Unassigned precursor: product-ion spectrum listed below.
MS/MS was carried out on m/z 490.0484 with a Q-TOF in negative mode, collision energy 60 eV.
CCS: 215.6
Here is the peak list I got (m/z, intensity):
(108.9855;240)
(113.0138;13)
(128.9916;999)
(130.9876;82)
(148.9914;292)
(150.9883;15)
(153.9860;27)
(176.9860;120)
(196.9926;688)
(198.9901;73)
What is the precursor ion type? [M+HCOO]-. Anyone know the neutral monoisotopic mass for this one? 445.0509. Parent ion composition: C21H15Cl2FN5O4-. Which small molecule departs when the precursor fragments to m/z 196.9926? C13H12ClN3O3. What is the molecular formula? C20H14Cl2FN5O2. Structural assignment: Cc1nn(-c2ccc(Cl)cc2)cc1C(=O)NCc1noc(-c2ccc(Cl)cc2F)n1.
